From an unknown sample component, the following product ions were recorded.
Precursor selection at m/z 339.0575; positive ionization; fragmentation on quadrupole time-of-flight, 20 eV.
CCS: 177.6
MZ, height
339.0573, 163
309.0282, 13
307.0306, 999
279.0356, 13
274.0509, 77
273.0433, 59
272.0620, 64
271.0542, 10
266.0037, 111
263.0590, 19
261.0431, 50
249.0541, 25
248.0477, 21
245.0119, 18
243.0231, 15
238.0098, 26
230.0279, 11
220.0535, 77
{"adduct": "[M+H]+", "formula": "C15H15ClN2O3S", "smiles": "COCc1ncc(C(=O)N2CC(C)Oc3c(Cl)cccc32)s1"}
